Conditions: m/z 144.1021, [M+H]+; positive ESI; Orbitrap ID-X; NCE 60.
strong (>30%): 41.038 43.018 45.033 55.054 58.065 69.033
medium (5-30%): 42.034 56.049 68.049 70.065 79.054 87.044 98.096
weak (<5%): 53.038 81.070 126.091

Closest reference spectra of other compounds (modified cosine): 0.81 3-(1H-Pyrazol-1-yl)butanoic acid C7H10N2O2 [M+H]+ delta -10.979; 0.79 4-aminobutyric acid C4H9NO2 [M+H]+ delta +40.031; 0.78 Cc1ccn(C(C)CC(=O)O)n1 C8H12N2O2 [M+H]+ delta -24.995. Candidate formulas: C7H13NO2 (+1.4 ppm). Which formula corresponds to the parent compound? C7H13NO2. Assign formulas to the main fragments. 70.065 C4H8N+; 69.033 C4H5O+; 58.065 C3H8N+; 56.049 C3H6N+; 55.054 C4H7+; 45.033 C2H5O+; 43.018 C2H3O+; 41.038 C3H5+. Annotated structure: CCC1NCCC1C(=O)O. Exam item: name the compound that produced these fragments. 2-ethylpyrrolidine-3-carboxylic acid.
